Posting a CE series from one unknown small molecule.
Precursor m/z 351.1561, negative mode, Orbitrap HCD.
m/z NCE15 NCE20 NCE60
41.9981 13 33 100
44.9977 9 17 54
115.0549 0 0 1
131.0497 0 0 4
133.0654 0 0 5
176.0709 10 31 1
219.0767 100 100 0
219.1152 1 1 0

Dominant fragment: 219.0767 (C11H11N2O3-) at low energy, 41.9981 (CNO-) at high energy.
1. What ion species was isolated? [M+HCOO]-
2. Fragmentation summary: 219.0767 C11H11N2O3-, 176.0709 C10H10NO2-, 44.9977 CHO2-, 41.9981 CNO-
3. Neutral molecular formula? C16H22N2O4
4. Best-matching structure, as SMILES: NC(=O)C(O)C(Cc1ccccc1)NC(=O)OC1CCCC1
